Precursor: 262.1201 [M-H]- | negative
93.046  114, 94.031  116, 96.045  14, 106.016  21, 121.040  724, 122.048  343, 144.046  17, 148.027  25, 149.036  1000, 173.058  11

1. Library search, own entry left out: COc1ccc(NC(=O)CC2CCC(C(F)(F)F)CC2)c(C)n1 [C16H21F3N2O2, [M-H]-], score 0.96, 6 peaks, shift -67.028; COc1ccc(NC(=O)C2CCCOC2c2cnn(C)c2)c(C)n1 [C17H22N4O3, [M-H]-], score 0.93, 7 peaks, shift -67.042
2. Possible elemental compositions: C13H17N3O3 (+1.5 ppm), C11H22NO4P (-4.8 ppm), C7H18N7O2P (+5.4 ppm), C8H17F4N3O2 (+6.4 ppm), C13H20ClF2N (+8.1 ppm); 11 CHNOPSFCl formulas within 10 ppm
3. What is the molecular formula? C13H17N3O3
4. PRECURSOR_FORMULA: C13H16N3O3-
5. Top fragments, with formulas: 149.036 C7H5N2O2-, 122.048 C6H6N2O-, 121.040 C6H5N2O-, 94.031 C5H4NO-, 93.046 C5H5N2-
6. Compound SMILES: COc1ccc(NC(=O)C2CCCC(=O)N2)c(C)n1
7. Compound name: (2R)-N-(6-methoxy-2-methylpyridin-3-yl)-6-oxopiperidine-2-carboxamide
8. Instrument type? Bruker timsTOF Pro 2
9. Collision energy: 60 eV
10. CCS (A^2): 163.8
